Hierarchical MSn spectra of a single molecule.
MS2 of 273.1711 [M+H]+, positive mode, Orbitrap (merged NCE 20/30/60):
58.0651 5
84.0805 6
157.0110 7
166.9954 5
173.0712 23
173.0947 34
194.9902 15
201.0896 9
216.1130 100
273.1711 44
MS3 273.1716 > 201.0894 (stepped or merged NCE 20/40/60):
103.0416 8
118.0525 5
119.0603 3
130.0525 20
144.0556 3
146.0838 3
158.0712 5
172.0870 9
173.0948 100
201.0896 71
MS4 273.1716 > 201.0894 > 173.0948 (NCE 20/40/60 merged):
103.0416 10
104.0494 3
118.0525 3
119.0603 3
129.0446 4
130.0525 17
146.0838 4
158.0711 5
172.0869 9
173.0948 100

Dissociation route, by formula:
C15H21N4O+ -(C4H10N)-> C11H11N3O+ -(CO)-> C10H11N3+
Elemental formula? C15H20N4O
SMILES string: COc1ccc2nc(N3CCN(C)CC3)c(C)nc2c1
